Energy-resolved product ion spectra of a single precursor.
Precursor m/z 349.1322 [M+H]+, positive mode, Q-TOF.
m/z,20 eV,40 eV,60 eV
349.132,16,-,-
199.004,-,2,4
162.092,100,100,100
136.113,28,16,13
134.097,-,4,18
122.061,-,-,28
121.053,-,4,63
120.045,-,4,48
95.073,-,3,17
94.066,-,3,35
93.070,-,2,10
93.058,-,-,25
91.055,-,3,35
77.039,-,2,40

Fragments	162.092 C10H12NO+, 136.113 C9H14N+, 134.097 C9H12N+, 122.061 C7H8NO+, 120.045 C7H6NO+, 95.073 C6H9N+, 94.066 C6H8N+, 93.058 C6H7N+
Formula	C18H21ClN2O3
Smiles	c1(Cl)cc(OC)c(NC(=O)c2cc(C)n(C3CC3)c2C)cc1OC
